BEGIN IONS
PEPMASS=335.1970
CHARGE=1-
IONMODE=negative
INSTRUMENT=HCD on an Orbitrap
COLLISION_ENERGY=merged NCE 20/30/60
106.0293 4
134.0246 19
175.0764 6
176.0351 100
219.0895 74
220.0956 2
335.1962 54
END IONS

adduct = [M-H]-
neutral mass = 336.2049
formula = C18H28N2O4
precursor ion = C18H27N2O4-
fragments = 219.0895 C12H13NO3-, 176.0351 C9H6NO3-, 175.0764 C11H11O2-
class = Organic oxygen compounds > Organooxygen compounds > Carbonyl compounds
smiles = c1c(NC(=O)CCC)ccc(OCC(O)CNC(C)C)c1C(C)=O
name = acebutolol
